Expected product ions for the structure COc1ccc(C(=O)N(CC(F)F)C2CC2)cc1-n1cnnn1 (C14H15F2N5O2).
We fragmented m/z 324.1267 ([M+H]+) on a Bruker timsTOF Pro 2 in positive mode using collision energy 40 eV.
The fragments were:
strong (>30%): 147.0558 175.0507
medium (5-30%): 90.0340 92.0498 105.0334 105.0450 115.0558 117.0447 120.0453 132.0320 132.0360 133.0412 145.0399 160.0273 189.0400 324.1254
CCS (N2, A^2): 195.8
